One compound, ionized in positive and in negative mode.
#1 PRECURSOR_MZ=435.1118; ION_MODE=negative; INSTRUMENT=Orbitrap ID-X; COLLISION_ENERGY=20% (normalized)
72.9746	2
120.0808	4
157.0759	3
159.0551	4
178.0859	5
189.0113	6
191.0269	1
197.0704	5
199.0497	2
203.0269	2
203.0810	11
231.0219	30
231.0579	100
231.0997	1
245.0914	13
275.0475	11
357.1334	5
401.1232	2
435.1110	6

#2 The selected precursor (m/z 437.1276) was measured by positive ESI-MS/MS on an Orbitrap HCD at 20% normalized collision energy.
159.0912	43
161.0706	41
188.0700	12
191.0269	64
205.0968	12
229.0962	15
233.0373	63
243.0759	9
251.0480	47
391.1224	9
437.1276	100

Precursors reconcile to 436.1191 from 435.1118 as [M-H]-; 436.1203 from 437.1276 as [M+H]+.
FORMULA: C22H20N4O4S
FRAGMENTS: from the [M+H]+ precursor, 243.0759 C13H11N2O3+, 233.0373 C11H9N2O2S+, 205.0968 C11H13N2O2+, 191.0269 C9H7N2OS+, 159.0912 C10H11N2+
CLASS: Organic acids and derivatives / Carboxylic acids and derivatives
SMILES: c1(=O)nc(SCCC(=O)NC(Cc2c[nH]c3ccccc23)C(=O)O)[nH]c2ccccc12
